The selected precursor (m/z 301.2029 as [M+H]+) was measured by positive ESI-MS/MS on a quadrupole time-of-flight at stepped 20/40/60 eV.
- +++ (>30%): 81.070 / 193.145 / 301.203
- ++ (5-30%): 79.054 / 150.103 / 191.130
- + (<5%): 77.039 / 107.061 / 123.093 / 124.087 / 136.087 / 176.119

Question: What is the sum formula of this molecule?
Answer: C17H24N4O
Question: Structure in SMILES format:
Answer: n1c(C)cc(C)nc1N1CCN(C(=O)C2(C)C=CCC2)CC1
